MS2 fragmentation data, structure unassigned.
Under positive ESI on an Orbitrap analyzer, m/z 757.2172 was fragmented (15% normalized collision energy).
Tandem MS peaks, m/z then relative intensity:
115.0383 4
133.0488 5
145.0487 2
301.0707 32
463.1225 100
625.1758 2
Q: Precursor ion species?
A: [M+H]+
Q: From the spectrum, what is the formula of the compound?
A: C33H40O20
Q: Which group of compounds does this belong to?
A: Phenylpropanoids and polyketides > Flavonoids
Q: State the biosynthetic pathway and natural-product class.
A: Shikimates and Phenylpropanoids / Flavonoids / Flavonols
Q: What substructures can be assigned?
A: phenol, alcohol, methoxy, glycoside, benzene ring
Q: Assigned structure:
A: Oc1cc(OC)cc2oc(-c3ccc(OC4OC(CO)C(O)C(O)C4O)cc3)c(OC3OC(CO)C(O)C(O)C3OC3OCC(O)(CO)C3O)c(=O)c12
Q: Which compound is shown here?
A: Complanatoside b
Q: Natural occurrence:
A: Astragalus complanatus
